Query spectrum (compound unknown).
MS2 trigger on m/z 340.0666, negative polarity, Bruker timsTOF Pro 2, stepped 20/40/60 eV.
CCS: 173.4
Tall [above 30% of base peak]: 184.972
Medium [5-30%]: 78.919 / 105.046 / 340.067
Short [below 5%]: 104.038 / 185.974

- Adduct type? [M-H]-
- Which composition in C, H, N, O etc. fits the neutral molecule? C14H20BrN3O2
- Assigned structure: Cc1nccc(NC(=O)NCC2(C)CCCCO2)c1Br
